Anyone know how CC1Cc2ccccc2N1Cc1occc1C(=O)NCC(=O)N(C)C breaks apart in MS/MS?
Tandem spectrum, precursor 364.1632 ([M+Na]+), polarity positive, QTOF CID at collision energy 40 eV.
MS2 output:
WEAK [0-5%]:
95.035,203.079,240.098
MEDIUM [5-30%]:
160.040,161.057,163.111,203.142,232.072
STRONG [30-100%]:
123.055,160.035,161.045,232.083
Collision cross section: 177.9
